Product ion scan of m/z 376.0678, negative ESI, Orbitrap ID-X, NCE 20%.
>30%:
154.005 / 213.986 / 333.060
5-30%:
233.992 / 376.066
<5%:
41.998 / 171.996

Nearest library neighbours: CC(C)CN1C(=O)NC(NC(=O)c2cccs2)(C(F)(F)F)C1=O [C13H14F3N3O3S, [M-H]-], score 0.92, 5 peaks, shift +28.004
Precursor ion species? [M-H]-
Suggest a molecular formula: C15H15ClF3N3O3
What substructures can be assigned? amide, imide, urea, benzene ring, trifluoromethyl, aryl chloride
Structure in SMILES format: CCCCN1C(=O)NC(NC(=O)c2cccc(Cl)c2)(C(F)(F)F)C1=O
